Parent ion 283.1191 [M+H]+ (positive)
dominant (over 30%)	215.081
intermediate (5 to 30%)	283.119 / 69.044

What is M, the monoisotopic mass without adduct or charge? 282.1117
Provide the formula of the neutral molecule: C15H14N4O2
For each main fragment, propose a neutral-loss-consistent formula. 215.081 C12H11N2O2+, 69.044 C3H5N2+
Proposed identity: EiM08-40244
Structure, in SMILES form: O=C(NCCn1ccnc1)c1c[nH]c(=O)c2ccccc12
MS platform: Orbitrap ID-X
Which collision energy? NCE 15%
